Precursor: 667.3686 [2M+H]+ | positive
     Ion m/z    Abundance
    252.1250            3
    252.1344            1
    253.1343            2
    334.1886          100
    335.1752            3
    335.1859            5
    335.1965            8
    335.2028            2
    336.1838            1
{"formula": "C16H23N5O3", "smiles": "CCc1ocnc1C(=O)NCC1OCCN(C)C1c1cncn1C", "instrument": "Bruker timsTOF Pro 2", "collision_energy": "20 eV", "ccs": "253.6"}
